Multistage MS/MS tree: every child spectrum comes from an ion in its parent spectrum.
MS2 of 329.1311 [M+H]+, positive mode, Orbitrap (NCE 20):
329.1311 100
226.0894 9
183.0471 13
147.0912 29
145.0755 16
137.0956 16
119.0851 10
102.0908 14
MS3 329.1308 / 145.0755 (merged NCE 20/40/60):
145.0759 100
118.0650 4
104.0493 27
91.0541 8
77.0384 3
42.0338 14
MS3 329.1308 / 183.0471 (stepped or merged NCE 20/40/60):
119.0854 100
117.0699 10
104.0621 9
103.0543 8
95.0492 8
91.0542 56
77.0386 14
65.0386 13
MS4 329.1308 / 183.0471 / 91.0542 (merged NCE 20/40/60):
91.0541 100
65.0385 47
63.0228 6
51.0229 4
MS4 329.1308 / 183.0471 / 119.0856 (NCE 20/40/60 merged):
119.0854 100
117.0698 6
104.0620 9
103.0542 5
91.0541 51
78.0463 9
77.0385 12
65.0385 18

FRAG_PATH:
C18H21N2O2S+, minus C9H12O2S gives C9H9N2+
C18H21N2O2S+, minus C9H10N2 gives C9H11O2S+, minus O2S gives C9H11+
- From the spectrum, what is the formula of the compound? C18H20N2O2S
- Give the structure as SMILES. Cc1cc(C)c(S(=O)(=O)N2CCN=C2c2ccccc2)c(C)c1
